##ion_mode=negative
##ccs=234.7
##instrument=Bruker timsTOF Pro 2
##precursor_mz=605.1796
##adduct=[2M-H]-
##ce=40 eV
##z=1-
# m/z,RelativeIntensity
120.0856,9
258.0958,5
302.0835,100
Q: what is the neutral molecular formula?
C16H17NO3S
What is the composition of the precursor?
C32H33N2O6S2-
Fragment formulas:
258.0958 C15H16NOS-
Please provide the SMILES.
c1cc(NC(=O)CCc2cccs2)ccc1CCC(=O)O
Compound:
3-{4-[3-(thiophen-2-yl)propanamido]phenyl}propanoic acid
